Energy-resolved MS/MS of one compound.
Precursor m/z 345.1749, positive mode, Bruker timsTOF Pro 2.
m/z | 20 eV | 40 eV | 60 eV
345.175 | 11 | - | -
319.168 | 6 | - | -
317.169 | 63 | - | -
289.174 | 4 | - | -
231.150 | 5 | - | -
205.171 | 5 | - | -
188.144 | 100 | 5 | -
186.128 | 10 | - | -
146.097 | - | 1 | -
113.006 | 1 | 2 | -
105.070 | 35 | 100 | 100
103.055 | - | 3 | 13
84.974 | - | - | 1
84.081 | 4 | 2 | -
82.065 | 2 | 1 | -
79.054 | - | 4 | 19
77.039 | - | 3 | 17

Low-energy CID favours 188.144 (C13H18N+), whereas high-energy CID favours 105.070 (C8H9+).
1. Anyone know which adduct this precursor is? [M+H]+
2. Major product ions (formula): 188.144 C13H18N+; 186.128 C13H16N+; 105.070 C8H9+; 103.055 C8H7+; 79.054 C6H7+; 77.039 C6H5+
3. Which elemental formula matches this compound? C18H24N4OS
4. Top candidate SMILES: CCc1nnsc1C(=O)NC1CCN(Cc2cccc(C)c2)CC1
